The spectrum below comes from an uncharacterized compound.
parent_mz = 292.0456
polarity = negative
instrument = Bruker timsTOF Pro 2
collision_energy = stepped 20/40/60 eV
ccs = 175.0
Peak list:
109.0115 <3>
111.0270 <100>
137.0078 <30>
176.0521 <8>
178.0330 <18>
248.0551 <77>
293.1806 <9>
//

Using [M-H]-, the arithmetic 292.0456 + 1.0073 gives 293.0529 Da for M.
Taking C14H12FNO3S from the 49 candidates at 10 ppm (+2.3 ppm error, RDBE 9).
Fragment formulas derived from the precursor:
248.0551 C13H11FNOS-, loss of carbon dioxide (CO2)
176.0521 C10H7FNO-, loss of C4H4O2S
111.0270 C6H7S-, loss of C8H4FNO3
Possible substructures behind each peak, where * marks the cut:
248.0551 *c1cc(NC(=O)CCc2cccs2)ccc1F
111.0270 *CCc1cccs1
With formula C14H12FNO3S, the structure that explains the spectrum is O=C(O)c1cc(NC(=O)CCc2cccs2)ccc1F.
